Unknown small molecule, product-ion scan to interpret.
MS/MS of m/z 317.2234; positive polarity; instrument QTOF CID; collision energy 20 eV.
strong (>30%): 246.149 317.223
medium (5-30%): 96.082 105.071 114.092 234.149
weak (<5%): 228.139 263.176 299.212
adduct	[M+H]+
precursor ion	C19H29N2O2+
formula	C19H28N2O2
rdbe	7
groups	amide, alcohol, secondary amine, benzene ring, piperidine
smiles	CC(C(=O)N1CCC(CO)(NCC2CC2)CC1)c1ccccc1
